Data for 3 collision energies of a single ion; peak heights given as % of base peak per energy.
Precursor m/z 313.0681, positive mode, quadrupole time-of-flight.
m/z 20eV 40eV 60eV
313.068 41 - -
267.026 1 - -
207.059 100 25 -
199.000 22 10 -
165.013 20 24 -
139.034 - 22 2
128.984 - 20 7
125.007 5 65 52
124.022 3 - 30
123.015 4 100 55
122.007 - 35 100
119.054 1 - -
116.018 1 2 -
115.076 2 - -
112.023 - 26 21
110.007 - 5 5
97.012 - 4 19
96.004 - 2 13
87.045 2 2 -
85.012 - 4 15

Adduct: [M+H]+
Fragments: 199.000 C7H7N2OS2+; 165.013 C7H5N2OS+; 139.034 C6H7N2S+; 97.012 C5H5S+; 96.004 C5H4S+; 85.012 C4H5S+
Formula: C13H16N2O3S2
Smiles: CCOC(=O)C(CC)Sc1nnc(-c2sccc2C)o1
